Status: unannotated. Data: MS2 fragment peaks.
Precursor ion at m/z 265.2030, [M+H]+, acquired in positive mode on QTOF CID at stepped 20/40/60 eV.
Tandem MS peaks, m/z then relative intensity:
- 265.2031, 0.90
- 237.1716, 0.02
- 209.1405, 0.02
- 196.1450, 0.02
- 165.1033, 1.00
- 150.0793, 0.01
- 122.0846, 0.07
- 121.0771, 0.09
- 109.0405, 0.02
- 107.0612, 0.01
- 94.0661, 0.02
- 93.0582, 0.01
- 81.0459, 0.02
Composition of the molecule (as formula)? C14H24N4O
Structure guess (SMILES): CC(C)(C)c1cc(C(=O)N(C)C2CCNC2)n(C)n1
Proper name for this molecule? 3-tert-butyl-N,1-dimethyl-N-(pyrrolidin-3-yl)-1H-pyrazole-5-carboxamide
